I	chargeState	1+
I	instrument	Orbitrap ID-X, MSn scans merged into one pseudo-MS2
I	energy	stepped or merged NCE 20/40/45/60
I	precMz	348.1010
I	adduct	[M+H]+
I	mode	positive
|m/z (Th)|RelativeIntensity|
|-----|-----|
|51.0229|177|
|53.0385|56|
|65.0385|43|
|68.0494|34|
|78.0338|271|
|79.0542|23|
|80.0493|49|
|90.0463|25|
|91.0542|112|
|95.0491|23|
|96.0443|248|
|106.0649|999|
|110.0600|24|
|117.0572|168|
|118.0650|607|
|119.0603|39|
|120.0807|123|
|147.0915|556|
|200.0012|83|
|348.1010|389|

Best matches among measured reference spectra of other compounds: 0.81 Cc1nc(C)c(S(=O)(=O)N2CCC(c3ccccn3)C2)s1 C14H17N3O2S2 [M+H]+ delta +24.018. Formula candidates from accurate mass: C16H17N3O4S (-0.7 ppm), C10H16F3N3O7 (-0.9 ppm), C9H11F6N7O (+2.3 ppm), C9H23ClN5O3PS (-3.0 ppm), C17H18NO5P (+4.2 ppm); 44 CHNOPSFCl formulas within 5 ppm. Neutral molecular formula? C16H17N3O4S. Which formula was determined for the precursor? C16H18N3O4S+. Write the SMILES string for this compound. Cc1cccc([N+](=O)[O-])c1S(=O)(=O)N1CCC(c2ccccn2)C1.
